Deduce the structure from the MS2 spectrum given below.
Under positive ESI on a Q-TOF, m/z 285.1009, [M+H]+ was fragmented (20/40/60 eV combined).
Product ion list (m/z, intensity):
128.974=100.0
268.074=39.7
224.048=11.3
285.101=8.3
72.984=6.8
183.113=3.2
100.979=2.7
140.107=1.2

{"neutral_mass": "284.0928", "precursor_ion": "C13H18ClN2O3+", "neutral_losses": "H3N (ammonia) to 268.074", "formula": "C13H17ClN2O3", "smiles": "NC(=O)CCC1CCCN(C(=O)c2ccc(Cl)o2)C1", "name": "3-[1-(5-chlorofuran-2-carbonyl)piperidin-3-yl]propanamide"}
